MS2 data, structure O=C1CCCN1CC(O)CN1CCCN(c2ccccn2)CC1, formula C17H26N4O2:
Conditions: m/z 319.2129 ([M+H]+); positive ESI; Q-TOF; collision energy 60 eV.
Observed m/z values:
ms2 = [
    (107.061,100,"C6H7N2+"),
    (98.061,45,"C5H8NO+"),
    (78.035,41,"C5H4N+"),
    (135.092,31,"C8H11N2+"),
    (142.087,18,"C7H12NO2+"),
    (70.066,13,"C4H8N+"),
    (133.077,10,"C8H9N2+"),
    (121.076,8,"C7H9N2+"),
    (86.061,7,"C4H8NO+"),
    (94.066,7,"C6H8N+"),
    (119.061,7,"C7H7N2+"),
    (94.053,5,"C5H6N2+"),
    (69.034,5,"C4H5O+"),
    (96.082,5,"C6H10N+"),
    (80.050,4,"C5H6N+"),
    (124.077,3,"C7H10NO+")
]
